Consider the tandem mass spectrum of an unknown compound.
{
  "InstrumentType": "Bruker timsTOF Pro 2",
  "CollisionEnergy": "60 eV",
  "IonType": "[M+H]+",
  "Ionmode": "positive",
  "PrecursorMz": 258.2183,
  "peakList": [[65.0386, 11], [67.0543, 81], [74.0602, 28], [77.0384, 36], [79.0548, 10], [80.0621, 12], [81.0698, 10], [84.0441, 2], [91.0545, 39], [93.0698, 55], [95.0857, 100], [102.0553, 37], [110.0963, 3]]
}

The [M+H]+ assignment implies a neutral mass of 258.2183 - 1.0073 = 257.2110 Da.
The 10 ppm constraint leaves C13H27N3O2 alone (+2.7 ppm, RDBE 2).
How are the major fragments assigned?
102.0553 C4H8NO2+, loss of C9H20N2
95.0857 C7H11+, loss of C6H17N3O2
93.0698 C7H9+, loss of C6H19N3O2
91.0545 C7H7+, loss of C6H21N3O2
77.0384 C6H5+, loss of C7H23N3O2
74.0602 C3H8NO+, loss of C10H20N2O
67.0543 C5H7+, loss of C8H21N3O2
Identified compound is 1-({1-[(dimethylamino)methyl]cyclopentyl}methyl)-3-(2-hydroxyethyl)-3-methylurea; C13H27N3O2; CN(C)CC1(CNC(=O)N(C)CCO)CCCC1
